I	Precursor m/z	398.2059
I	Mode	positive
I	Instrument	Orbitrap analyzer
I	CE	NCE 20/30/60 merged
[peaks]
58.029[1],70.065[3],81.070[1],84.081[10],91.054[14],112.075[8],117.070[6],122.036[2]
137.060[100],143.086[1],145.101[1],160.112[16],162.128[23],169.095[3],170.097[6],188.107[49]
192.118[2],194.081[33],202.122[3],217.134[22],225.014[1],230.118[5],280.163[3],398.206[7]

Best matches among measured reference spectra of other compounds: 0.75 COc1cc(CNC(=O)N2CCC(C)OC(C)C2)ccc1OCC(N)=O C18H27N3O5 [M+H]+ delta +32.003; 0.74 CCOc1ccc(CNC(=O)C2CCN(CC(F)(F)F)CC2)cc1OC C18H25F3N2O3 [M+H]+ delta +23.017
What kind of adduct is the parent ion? [M+H]+
Possible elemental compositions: C12H25F2N9O4 (-2.9 ppm), C20H29F2N3OS (-3.3 ppm), C22H27N3O4 (-3.9 ppm); 36 CHNOPSFCl formulas within 5 ppm
Based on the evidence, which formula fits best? C22H27N3O4
Give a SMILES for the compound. COc1cc(CNC(=O)N2CCCC2Cc2ccccc2)ccc1OCC(N)=O
